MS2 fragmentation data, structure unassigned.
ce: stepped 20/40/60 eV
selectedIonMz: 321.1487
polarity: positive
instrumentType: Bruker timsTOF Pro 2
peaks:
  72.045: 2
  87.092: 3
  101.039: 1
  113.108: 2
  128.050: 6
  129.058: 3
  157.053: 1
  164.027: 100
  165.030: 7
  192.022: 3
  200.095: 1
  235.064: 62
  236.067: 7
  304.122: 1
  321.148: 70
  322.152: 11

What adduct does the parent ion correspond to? [M+H]+
Exact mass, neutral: 320.1404
Molecular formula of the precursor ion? C16H22ClN4O+
Assign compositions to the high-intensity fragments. 235.064 C12H12ClN2O+; 164.027 C9H7ClN+; 128.050 C9H6N+
Ion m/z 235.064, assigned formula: C12H12ClN2O+
Neutral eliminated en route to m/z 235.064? C4H10N2
Write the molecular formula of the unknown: C16H21ClN4O
Calculate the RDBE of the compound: 8
Substructures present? amide; secondary amine; tertiary amine; benzene ring; indole; piperazine; aryl chloride
Deduced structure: O=C(Cc1c[nH]c2cc(Cl)ccc12)NCCN1CCNCC1
Identity: 2-(6-chloro-1H-indol-3-yl)-N-[2-(piperazin-1-yl)ethyl]acetamide
